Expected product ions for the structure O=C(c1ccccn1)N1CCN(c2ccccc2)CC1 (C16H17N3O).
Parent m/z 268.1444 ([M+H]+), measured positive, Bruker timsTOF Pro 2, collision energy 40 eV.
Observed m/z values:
	productMz=78.034 | intensity=100
	productMz=105.045 | intensity=29
	productMz=106.029 | intensity=23
	productMz=118.066 | intensity=6
	productMz=120.081 | intensity=14
	productMz=145.077 | intensity=11
	productMz=149.072 | intensity=23
	productMz=175.087 | intensity=11
	productMz=225.103 | intensity=10
	productMz=250.135 | intensity=5
CCS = 159.7
